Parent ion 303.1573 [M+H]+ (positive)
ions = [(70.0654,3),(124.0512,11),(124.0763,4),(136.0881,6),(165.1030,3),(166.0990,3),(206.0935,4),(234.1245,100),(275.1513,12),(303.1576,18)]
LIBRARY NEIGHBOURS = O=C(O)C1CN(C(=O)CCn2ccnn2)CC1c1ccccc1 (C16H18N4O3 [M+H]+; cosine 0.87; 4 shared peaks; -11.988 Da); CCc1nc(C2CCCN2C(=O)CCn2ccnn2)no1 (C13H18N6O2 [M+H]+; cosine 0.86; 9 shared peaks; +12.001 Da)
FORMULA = C14H18N6O2
FRAGMENTS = 234.1245 C12H16N3O2+; 206.0935 C10H12N3O2+; 165.1030 C9H13N2O+; 136.0881 C7H10N3+; 124.0763 C7H10NO+; 124.0512 C5H6N3O+
DIAGNOSTIC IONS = 70.0654 = pyrrolinium (proline/pyrrolidine immonium)
SMILES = n1nccn1CCC(=O)N1CCCC1c1noc(C2CC2)n1
NAME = 1-[2-(5-cyclopropyl-1,2,4-oxadiazol-3-yl)pyrrolidin-1-yl]-3-(1H-1,2,3-triazol-1-yl)propan-1-one
INSTRUMENT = Bruker timsTOF Pro 2
COLLISION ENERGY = 20 eV
CCS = 164.9
